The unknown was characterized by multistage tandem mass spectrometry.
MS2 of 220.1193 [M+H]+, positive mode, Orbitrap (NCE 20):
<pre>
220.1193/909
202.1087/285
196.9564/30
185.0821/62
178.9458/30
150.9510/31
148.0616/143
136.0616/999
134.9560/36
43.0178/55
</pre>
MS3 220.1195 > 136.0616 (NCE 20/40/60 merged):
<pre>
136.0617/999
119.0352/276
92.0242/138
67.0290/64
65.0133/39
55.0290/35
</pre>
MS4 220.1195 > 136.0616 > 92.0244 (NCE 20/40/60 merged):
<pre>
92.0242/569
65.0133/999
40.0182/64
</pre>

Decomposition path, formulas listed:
C10H14N5O+ -(C5H8O)-> C5H6N5+ -(CH4N2)-> C4H2N3+
formula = C10H13N5O
class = Organoheterocyclic compounds / Imidazopyrimidines
np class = Alkaloids / Pseudoalkaloids / Purine alkaloids
smiles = CC(=CCNc1ncnc2nc[nH]c12)CO
name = trans-Zeatin
reported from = Zea mays, Solanum lycopersicum, Arabidopsis thaliana and 11 more
